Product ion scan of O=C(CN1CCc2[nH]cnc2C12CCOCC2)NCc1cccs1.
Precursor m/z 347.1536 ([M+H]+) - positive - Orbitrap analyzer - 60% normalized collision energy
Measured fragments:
(97.0107,100), (135.0918,24), (147.0919,11), (148.0997,6), (175.0869,6), (192.1133,30), (204.1134,27), (288.1170,32)
